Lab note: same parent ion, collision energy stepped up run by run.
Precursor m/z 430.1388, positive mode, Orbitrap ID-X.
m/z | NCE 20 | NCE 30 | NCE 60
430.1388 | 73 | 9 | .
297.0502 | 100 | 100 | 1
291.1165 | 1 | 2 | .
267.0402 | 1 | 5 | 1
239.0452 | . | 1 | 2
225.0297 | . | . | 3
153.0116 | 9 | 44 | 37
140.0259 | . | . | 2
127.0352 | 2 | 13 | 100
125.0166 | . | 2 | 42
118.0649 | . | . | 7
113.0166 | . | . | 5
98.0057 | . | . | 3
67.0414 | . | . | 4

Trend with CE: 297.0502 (C13H11F2N2O2S+) dominant early, 127.0352 (C7H5F2+) dominant late.
What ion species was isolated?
[M+H]+
Formula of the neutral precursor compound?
C22H21F2N3O2S
Inferred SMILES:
O=C(CSc1ncc(CO)n1Cc1c(F)cccc1F)N1CCCc2ccccc21
